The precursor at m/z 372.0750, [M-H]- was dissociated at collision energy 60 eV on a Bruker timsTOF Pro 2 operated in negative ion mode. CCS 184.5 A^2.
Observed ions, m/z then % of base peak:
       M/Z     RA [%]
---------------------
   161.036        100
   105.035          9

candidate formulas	C18H16ClN3O4 (-1.8 ppm), C12H21Cl2F4NO3 (-3.2 ppm), C19H14ClF2N3O (+7.9 ppm); 133 CHNOPSFCl formulas within 10 ppm
formula	C18H16ClN3O4
smiles	COc1ccc(Cl)cc1NC(=O)CCn1[nH]c(=O)c2ccccc2c1=O
name	N-(5-chloro-2-methoxyphenyl)-3-(1,4-dioxo-1,2,3,4-tetrahydrophthalazin-2-yl)propanamide
